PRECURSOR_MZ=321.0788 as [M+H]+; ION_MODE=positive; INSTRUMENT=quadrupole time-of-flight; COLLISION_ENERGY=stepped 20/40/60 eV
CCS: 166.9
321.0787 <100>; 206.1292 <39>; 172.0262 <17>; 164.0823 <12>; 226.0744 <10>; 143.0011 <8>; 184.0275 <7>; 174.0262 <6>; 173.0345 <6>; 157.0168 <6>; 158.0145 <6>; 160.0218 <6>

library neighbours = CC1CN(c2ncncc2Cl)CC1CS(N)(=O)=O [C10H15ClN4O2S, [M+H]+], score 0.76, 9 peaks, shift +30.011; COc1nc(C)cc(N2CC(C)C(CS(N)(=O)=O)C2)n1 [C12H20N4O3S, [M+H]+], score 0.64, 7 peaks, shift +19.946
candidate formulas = C9H11ClF2N8O (+0.9 ppm), C11H17ClN4O3S (+1.7 ppm), C12H18ClN2O4P (+7.0 ppm), C12H16O10 (-8.8 ppm), C8H16F3N4O2PS (+9.9 ppm); 80 CHNOPSFCl formulas within 10 ppm
formula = C11H17ClN4O3S
fragments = 226.0744 C10H13ClN3O+, 206.1292 C11H16N3O+, 172.0262 C6H7ClN3O+, 164.0823 C8H10N3O+, 143.0011 C5H4ClN2O+
smiles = COc1ncc(Cl)c(N2CC(C)C(CS(N)(=O)=O)C2)n1
